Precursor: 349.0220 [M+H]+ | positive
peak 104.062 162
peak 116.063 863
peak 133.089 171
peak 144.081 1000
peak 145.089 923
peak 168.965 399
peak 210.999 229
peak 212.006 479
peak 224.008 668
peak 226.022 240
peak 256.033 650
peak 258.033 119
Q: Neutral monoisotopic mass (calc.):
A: 348.0143
Q: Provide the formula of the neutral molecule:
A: C12H17BrN2O3S
Q: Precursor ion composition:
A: C12H18BrN2O3S+
Q: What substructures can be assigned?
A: sulfonamide, benzene ring, morpholine, aryl bromide
Q: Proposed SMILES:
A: S(=O)(=O)(NC)N1CCOC(c2ccc(Br)cc2)C1C
Q: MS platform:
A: Bruker timsTOF Pro 2
Q: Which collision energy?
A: 40 eV
Q: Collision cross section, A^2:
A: 166.9
